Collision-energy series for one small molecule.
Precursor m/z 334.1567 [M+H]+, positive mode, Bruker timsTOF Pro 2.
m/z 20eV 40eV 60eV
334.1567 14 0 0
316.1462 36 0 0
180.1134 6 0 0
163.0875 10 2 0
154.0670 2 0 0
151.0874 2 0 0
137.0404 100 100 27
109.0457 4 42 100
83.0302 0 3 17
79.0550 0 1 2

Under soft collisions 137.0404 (C8H6FO+) leads; under hard collisions 109.0457 (C7H6F+) leads.
Main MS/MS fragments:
316.1462 C17H19FN3O2+; 137.0404 C8H6FO+; 109.0457 C7H6F+
Which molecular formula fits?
C17H20FN3O3
Inferred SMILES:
Cc1noc(C2CC(O)C(CNC(=O)c3cccc(F)c3C)C2)n1
